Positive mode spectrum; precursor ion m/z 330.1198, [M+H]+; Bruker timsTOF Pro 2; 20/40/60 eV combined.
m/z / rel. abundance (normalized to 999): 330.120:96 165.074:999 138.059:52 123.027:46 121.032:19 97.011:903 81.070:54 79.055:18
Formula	C15H23NO3S2
Smiles	C(=O)(NCCCS(C)(=O)=O)C1(c2cccs2)CCCCC1
